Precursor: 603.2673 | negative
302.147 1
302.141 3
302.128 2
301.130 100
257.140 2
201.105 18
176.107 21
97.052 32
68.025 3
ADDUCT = [2M-H]-
NEUTRAL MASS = 302.1379
FORMULA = C15H18N4O3
FRAGMENTS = 301.130 C15H17N4O3-, 176.107 C11H14NO-, 97.052 C3H5N4-, 68.025 C2H2N3-
GROUPS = carboxylic acid, amide, benzene ring
SMILES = CC(C)(CC(=O)Nc1ncn(CC(=O)O)n1)c1ccccc1
NAME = 2-[3-(3-methyl-3-phenylbutanamido)-1H-1,2,4-triazol-1-yl]acetic acid
INSTRUMENT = Bruker timsTOF Pro 2
COLLISION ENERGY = 20/40/60 eV combined
CCS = 245.3
